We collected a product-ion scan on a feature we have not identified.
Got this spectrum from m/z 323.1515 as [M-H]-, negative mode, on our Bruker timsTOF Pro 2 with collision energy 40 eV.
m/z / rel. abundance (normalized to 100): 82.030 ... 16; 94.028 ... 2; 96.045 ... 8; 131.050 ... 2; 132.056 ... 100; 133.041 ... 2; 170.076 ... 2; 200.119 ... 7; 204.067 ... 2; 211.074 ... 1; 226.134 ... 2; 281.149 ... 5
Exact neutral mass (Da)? 324.1586. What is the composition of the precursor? C18H19N4O2-. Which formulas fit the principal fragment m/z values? 200.119 C12H14N3-; 132.056 C7H6N3-; 96.045 C5H6NO-; 82.030 C4H4NO-. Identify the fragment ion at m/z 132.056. C7H6N3-. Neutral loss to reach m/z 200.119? C6H5NO2. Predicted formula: C18H20N4O2. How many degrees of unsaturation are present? 11. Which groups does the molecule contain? amide; benzene ring; imidazole. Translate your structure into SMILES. C1CCCC1n1c(NC(=O)Cc2cc(C)on2)nc2ccccc21. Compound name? N-(1-cyclopentyl-1H-1,3-benzodiazol-2-yl)-2-(5-methyl-1,2-oxazol-3-yl)acetamide.
